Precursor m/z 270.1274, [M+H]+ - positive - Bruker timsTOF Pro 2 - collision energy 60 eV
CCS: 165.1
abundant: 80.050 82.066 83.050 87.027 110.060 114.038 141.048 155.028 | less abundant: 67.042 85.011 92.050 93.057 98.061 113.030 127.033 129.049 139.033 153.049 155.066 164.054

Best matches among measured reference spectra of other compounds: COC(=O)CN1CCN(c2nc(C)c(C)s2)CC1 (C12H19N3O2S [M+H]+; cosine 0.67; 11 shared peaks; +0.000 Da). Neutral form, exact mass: 269.1198. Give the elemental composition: C12H19N3O2S. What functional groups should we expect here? amide, methoxy, secondary amine, piperidine, thiazole. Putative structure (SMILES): C1CNCCC1(OC)C(=O)Nc1nc(C)c(C)s1.
